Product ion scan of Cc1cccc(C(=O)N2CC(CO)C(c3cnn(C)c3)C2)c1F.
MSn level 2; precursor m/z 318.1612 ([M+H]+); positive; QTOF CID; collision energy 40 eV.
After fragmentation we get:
strong (over 30%)	137.0405 [C8H6FO+]
medium (5 to 30%)	109.0457 [C7H6F+]
weak (up to 5%)	83.0300 / 95.0609 [C5H7N2+] / 147.0924
Collision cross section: 176.6
